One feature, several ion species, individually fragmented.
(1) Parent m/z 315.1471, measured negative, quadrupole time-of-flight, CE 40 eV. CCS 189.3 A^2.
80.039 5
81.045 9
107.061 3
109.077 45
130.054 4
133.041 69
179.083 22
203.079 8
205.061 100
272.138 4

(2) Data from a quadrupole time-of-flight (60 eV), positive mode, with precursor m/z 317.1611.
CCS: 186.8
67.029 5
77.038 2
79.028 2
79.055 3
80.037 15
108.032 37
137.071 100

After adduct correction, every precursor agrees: 316.1544 from 315.1471 as [M-H]-, 316.1538 from 317.1611 as [M+H]+.
State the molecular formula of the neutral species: C16H20N4O3
Product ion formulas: from the [M+H]+ precursor, 137.071 C7H9N2O+, 108.032 C5H4N2O+, 80.037 C4H4N2+, 67.029 C3H3N2+
Output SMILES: CCCc1cc(C(=O)Nc2ccc(NC(=O)COC)cc2)[nH]n1
